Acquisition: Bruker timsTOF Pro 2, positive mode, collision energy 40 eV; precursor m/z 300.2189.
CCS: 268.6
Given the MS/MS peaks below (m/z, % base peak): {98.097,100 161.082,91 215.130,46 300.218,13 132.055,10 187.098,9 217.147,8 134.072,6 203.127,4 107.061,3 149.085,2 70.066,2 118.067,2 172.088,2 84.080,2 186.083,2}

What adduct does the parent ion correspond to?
[M+H]+
Which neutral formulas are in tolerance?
C17H25N5 (+2.1 ppm), C16H30ClN3 (-4.0 ppm), C11H27F2N5O2 (-5.5 ppm), C16H29NO4 (+6.6 ppm); 6 CHNOPSFCl formulas within 10 ppm
Which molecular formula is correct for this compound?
C17H25N5
Formula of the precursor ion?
C17H26N5+
Can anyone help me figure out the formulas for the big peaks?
215.130 C12H15N4+; 187.098 C10H11N4+; 161.082 C8H9N4+; 132.055 C7H6N3+; 98.097 C6H12N+
2D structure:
C1CCCCN1CC1CCN(c2nc(C)nc3[nH]ccc23)C1
Identity:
1-[(1-{2-methyl-7H-pyrrolo[2,3-d]pyrimidin-4-yl}pyrrolidin-3-yl)methyl]piperidine
